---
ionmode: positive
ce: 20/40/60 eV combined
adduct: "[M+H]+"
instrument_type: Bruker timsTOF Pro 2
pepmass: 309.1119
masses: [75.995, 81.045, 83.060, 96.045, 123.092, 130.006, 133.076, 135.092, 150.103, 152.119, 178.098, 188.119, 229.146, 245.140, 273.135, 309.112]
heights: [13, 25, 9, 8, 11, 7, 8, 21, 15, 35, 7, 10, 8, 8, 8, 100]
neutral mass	308.1040
precursor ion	C14H18ClN4O2+
fragments	152.119 C8H14N3+; 135.092 C8H11N2+; 81.045 C4H5N2+
formula	C14H17ClN4O2
rdbe	8
groups	amide; piperidine; pyrazole; aryl chloride
smiles	Cc1noc(Cl)c1CC(=O)N1CCCC(c2ccn[nH]2)C1
